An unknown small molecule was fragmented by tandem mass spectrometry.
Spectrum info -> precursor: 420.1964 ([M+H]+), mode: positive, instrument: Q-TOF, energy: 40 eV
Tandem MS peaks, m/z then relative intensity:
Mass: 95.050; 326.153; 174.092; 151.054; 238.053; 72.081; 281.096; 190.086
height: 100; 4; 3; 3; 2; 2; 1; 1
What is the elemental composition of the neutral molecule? C21H29N3O4S. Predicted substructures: amide, tertiary amine, sulfonamide, benzene ring, furan. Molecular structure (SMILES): CC(=O)N1CCCc2cc(S(=O)(=O)N(CCN(C)C)Cc3ccc(C)o3)ccc21.
